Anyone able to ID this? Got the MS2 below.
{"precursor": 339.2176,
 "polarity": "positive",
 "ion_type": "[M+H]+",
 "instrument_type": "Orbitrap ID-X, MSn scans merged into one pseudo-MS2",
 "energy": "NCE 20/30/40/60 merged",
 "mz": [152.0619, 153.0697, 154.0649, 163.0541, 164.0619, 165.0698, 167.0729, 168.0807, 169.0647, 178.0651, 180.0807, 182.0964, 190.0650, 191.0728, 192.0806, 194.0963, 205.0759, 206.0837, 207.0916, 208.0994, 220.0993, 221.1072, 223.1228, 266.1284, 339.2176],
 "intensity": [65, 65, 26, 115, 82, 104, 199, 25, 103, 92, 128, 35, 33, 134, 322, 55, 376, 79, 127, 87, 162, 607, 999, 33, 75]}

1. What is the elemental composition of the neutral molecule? C20H26N4O
2. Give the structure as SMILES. CCN(CC)C(=O)NC1C=C2c3cccc4[nH]cc(c34)CC2N(C)C1
3. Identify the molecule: Lisuride
